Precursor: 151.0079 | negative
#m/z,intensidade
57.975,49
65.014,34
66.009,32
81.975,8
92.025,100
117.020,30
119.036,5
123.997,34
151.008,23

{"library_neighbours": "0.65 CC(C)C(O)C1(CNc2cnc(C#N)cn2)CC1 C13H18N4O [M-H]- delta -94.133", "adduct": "[M-H]-", "neutral_mass": "152.0157", "candidate_formulas": "C3H6FN2O2P (+0.6 ppm), C4H6ClFN2O (-0.6 ppm), C5H4N4S (-3.2 ppm)", "formula": "C5H4N4S", "fragments": "119.036 C5H3N4-; 117.020 C5HN4-", "class": "Imidazopyrimidines / Purines and purine derivatives", "smiles": "Sc1ncnc2nc[nH]c12", "name": "mercaptopurine", "instrument": "Orbitrap ID-X", "collision_energy": "NCE 45"}
